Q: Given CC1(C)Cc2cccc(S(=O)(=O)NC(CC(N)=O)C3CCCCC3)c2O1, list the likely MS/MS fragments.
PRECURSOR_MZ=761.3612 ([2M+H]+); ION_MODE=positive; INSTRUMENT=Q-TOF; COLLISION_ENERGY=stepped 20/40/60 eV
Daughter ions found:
95.087  6
137.097  2
154.123  7
211.043  14
228.069  4
322.148  100
364.159  2
CCS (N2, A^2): 268.4
